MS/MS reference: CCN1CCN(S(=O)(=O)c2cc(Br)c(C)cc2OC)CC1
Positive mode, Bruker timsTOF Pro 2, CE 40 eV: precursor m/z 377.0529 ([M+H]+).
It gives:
m/z 70.065; 62 | 71.073; 55 | 72.081; 999 | 84.068; 28 | 84.081; 57 | 92.061; 21 | 98.084; 31 | 99.092; 513 | 113.108; 225 | 114.115; 145 | 377.054; 51
Ion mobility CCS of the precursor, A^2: 177.6
